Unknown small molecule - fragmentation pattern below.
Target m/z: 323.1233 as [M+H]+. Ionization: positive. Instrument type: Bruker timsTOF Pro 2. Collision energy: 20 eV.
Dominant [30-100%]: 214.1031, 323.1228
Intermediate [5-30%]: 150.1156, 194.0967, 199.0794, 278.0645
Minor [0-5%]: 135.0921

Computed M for [M+H]+: 323.1233 - 1.0073 = 322.1160
Elemental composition C16H19FN2O2S (+2.8 ppm, RDBE 8), picked from 62 formulas within 10 ppm.
Observed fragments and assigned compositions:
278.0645 C14H13FNO2S+, loss of dimethylamine or ethylamine (C2H7N)
150.1156 C9H14N2+, loss of C7H6FO2S
The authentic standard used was N-{2-[(dimethylamino)methyl]phenyl}-2-fluoro-4-methylbenzene-1-sulfonamide, C16H19FN2O2S, SMILES N(C)(C)Cc1ccccc1NS(=O)(=O)c1ccc(C)cc1F.
